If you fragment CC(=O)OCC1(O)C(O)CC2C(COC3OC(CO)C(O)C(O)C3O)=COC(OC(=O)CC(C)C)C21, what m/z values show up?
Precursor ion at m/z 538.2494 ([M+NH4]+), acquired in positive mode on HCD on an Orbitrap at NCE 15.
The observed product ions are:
HIGH: 179.0706 [C10H11O3+]	239.0916 [C12H15O5+] | MID: 161.0598 [C10H9O2+]	256.1181	401.1442 [C18H25O10+] | LOW: 95.0493 [C6H7O+]	221.0812 [C12H13O4+]	238.1077	257.1021 [C12H17O6+]	323.1131 [C16H19O7+]
